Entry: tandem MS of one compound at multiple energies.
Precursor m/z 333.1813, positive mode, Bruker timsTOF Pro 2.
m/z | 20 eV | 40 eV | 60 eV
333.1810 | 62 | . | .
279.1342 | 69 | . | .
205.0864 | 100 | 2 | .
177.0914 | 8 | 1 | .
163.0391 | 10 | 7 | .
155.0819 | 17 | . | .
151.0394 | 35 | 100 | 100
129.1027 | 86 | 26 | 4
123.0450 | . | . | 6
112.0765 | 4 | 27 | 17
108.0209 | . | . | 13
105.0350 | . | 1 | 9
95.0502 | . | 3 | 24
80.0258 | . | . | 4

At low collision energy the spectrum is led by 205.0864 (C12H13O3+); at high energy, 151.0394 (C8H7O3+) takes over.
1. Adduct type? [M+H]+
2. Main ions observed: 279.1342 C14H19N2O4+; 205.0864 C12H13O3+; 163.0391 C9H7O3+; 155.0819 C7H11N2O2+; 151.0394 C8H7O3+; 129.1027 C6H13N2O+; 112.0765 C6H10NO+; 95.0502 C6H7O+
3. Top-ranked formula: C18H24N2O4
4. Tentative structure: COc1ccc(C(=O)N2CCC(CC(N)=O)C2)c(OCC2CC2)c1
